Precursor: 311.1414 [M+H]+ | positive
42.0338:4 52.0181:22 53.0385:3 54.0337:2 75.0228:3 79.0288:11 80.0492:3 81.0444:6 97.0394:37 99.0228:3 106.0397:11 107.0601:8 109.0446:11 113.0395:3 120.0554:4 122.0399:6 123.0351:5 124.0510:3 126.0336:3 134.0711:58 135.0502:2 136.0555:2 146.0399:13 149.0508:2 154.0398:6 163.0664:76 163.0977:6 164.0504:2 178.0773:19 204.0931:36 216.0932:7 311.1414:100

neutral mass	310.1342
formula	C16H15FN6
fragments	204.0931 C11H11FN3+; 178.0773 C9H9FN3+; 134.0711 C7H8N3+; 109.0446 C7H6F+; 52.0181 C3H2N+
smiles	CN(c1ncnc2ccc(F)cc12)C1CN(c2cnccn2)C1
instrument	Orbitrap ID-X, MSn scans merged into one pseudo-MS2
collision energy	stepped or merged NCE 20/30/40/60
